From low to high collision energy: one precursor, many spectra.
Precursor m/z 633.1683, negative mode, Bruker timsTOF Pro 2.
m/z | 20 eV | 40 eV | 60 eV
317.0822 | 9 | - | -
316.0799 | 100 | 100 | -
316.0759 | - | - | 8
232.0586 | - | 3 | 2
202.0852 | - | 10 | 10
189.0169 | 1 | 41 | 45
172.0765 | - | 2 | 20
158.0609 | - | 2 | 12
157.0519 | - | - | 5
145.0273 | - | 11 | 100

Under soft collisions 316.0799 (C14H13F3NO4-) leads; under hard collisions 145.0273 (C7H4F3-) leads.
Q: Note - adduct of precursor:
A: [2M-H]-
Q: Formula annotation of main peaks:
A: 316.0799 C14H13F3NO4-; 202.0852 C10H11F3N-; 172.0765 C11H10NO-; 158.0609 C10H8NO-; 145.0273 C7H4F3-
Q: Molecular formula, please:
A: C14H14F3NO4
Q: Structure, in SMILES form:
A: O=C(O)CC1CN(C(=O)c2ccccc2C(F)(F)F)CCO1
